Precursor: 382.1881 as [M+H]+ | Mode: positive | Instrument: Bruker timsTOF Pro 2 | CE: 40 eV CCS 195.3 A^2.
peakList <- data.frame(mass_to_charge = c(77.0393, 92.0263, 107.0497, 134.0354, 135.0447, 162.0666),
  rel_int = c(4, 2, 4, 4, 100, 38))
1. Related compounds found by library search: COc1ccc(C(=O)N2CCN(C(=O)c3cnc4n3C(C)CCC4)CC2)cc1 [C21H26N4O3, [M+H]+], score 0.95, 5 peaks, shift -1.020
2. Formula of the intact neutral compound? C20H23N5O3
3. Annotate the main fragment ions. 162.0666 C8H8N3O+, 135.0447 C8H7O2+, 134.0354 C6H4N3O+, 107.0497 C7H7O+, 77.0393 C6H5+
4. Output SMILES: COc1ccc(C(=O)N2CCN(C(=O)Nc3cnc(C4CC4)nc3)CC2)cc1
